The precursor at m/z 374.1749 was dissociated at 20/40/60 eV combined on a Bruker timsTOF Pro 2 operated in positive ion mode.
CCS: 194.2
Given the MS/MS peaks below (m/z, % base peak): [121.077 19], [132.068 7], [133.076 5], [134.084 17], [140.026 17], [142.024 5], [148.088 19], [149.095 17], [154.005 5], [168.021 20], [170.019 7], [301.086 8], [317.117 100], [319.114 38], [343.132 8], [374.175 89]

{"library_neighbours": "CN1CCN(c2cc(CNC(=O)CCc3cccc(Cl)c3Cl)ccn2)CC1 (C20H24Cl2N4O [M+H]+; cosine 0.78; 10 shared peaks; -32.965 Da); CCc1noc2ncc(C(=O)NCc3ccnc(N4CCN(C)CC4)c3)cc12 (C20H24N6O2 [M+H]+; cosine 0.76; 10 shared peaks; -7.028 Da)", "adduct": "[M+H]+", "neutral_mass": "373.1669", "formula": "C19H24ClN5O", "precursor_ion": "C19H25ClN5O+", "neutral_losses": "CH5N (methylamine) to 343.132", "rdbe": "10", "smiles": "CNc1ccc(Cl)c(C(=O)NCc2ccnc(N3CCN(C)CC3)c2)c1", "name": "2-chloro-5-(methylamino)-N-{[2-(4-methylpiperazin-1-yl)pyridin-4-yl]methyl}benzamide"}
